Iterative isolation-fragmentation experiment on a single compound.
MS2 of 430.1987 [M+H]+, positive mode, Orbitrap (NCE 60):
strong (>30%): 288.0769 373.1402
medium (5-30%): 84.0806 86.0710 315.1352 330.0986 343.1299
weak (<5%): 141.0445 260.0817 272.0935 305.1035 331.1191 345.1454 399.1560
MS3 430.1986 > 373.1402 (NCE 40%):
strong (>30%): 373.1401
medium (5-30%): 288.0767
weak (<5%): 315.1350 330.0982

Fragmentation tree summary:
C23H24N7O2+ -(C3H7N)-> C20H17N6O2+
Write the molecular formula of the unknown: C23H23N7O2
Inferred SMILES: CN1CCN(c2nc(Nc3ccc4c(c3)OCO4)c3cnn(-c4ccccc4)c3n2)CC1
